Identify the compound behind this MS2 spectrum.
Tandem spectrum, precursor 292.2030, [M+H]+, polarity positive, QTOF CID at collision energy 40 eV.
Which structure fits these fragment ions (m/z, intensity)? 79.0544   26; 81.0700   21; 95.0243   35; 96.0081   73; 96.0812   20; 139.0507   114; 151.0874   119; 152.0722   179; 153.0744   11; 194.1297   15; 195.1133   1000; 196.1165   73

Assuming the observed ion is [M+H]+, M is 292.2030 - 1.0073 = 291.1957 Da.
9 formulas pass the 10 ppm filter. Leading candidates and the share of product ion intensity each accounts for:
C9H25N9S +1.2 ppm, 75%
C14H30NO3P -2.1 ppm, 79%
C16H25N3O2 +3.6 ppm, 95%
C11H26ClN7 +6.5 ppm, 89%
C9H22FN9O +8.9 ppm, 64%
m/z 96.0081: C4H2NO2+ (C16H25N3O2); unassigned (C11H26ClN7).
best_formula=C16H25N3O2 ppm_error=+3.6 rdbe=6
Subformula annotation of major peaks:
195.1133 C10H15N2O2+, loss of C6H11N
152.0722 C8H10NO2+, loss of C8H16N2
151.0874 C8H11N2O+, loss of C8H15NO
139.0507 C6H7N2O2+, loss of C10H19N
96.0081 C4H2NO2+, loss of C12H24N2
95.0243 C4H3N2O+, loss of C12H23NO
These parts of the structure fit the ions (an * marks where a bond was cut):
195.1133 *CCN(*)C(=O)c1coc(C(C)(C)C)n1
152.0722 *C(=O)c1coc(C(C)(C)C)n1
96.0081 *C(=O)c1coc(*)n1
The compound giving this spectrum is 5-(2-tert-butyl-1,3-oxazole-4-carbonyl)-5,8-diazaspiro[3.6]decane, C16H25N3O2, SMILES CC(C)(C)c1nc(C(=O)N2CCNCCC23CCC3)co1.
